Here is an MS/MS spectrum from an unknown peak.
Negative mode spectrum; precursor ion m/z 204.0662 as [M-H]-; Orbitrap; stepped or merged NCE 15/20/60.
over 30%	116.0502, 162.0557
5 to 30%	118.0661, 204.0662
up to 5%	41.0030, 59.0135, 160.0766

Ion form [M-H]-; neutral M computed as 204.0662 + 1.0073 = 205.0735.
Mass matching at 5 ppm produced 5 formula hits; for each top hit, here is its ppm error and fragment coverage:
C9H13F2NS -1.0 ppm, 10%
C11H11NO3 -2.0 ppm, 100%
C6H12ClN5O +2.1 ppm, 60%
C5H12N5O2P +3.0 ppm, 99%
C6H11F4NO2 +4.3 ppm, 1%
The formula C11H11NO3 best accounts for the observed fragments, at -2.0 ppm and RDBE 7.
Fragment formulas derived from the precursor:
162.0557 C9H8NO2-, loss of ketene (C2H2O)
118.0661 C8H8N-, loss of C3H2O3
116.0502 C8H6N-, loss of C3H4O3
41.0030 C2HO-, loss of C9H9NO2
Fragmentation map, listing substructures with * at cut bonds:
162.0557 *N1c2ccccc2CC1C(=O)O
118.0661 *C1Cc2ccccc2N1*
116.0502 *C1Cc2ccccc2N1*
Pretty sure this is CC(=O)N1c2ccccc2CC1C(=O)O - formula checks out as C11H11NO3.
